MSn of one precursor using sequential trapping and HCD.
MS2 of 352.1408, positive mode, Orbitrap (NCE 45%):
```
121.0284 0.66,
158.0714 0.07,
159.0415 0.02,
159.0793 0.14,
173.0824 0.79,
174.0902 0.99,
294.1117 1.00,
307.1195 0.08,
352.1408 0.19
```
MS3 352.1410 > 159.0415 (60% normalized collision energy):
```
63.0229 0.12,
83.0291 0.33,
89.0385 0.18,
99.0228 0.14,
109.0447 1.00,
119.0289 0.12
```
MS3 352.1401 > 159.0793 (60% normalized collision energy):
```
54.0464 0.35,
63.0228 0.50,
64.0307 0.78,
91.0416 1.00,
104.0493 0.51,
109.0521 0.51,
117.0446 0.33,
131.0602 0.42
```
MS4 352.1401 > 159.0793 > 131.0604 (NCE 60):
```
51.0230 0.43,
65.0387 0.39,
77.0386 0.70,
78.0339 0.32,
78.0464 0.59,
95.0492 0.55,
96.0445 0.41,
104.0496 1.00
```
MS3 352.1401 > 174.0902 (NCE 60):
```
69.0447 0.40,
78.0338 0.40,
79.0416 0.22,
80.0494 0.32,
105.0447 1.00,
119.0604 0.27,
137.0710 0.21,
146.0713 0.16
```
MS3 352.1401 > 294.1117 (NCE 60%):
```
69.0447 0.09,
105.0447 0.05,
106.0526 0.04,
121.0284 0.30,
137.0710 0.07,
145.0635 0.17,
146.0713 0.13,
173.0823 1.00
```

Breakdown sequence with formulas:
C18H18N5O3+ -(C9H9N2O3)-> C9H9N3+ -(CH2N)-> C8H7N2+
C18H18N5O3+ -(C9H8NO3)-> C9H10N4+
What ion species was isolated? [M+H]+. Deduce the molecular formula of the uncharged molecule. C18H17N5O3. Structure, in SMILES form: NC(=O)COc1ccc(C(=O)NCc2ccnc(-n3ccnc3)c2)cc1.
